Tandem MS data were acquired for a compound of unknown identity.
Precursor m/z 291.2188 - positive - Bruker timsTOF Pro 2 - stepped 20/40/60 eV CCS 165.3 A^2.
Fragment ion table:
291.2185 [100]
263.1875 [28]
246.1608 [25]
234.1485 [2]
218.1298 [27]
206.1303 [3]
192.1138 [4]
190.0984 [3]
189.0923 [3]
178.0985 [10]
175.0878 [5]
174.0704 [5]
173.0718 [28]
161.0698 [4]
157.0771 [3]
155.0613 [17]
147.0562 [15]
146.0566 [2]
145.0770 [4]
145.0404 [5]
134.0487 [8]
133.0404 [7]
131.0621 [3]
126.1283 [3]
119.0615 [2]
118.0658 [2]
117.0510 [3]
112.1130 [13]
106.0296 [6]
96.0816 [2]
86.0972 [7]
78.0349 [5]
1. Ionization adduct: [M+H]+
2. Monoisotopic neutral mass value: 290.2107
3. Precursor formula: C16H27N4O+
4. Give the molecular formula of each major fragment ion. 263.1875 C14H23N4O+; 246.1608 C14H20N3O+; 218.1298 C12H16N3O+; 173.0718 C10H9N2O+; 155.0613 C10H7N2+
5. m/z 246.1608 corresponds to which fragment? C14H20N3O+
6. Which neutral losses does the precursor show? C2H4 (ethylene) to 263.1875; C2H7N (dimethylamine or ethylamine) to 246.1608; C4H11N (diethylamine) to 218.1298
7. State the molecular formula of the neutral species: C16H26N4O
8. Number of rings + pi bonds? 6
9. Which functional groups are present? amide; tertiary amine; aniline nitrogen; pyridine; pyrrolidine
10. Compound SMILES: CCN(CC)C1CCN(c2ncccc2C(=O)N(C)C)C1
11. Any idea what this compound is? 2-[3-(diethylamino)pyrrolidin-1-yl]-N,N-dimethylpyridine-3-carboxamide
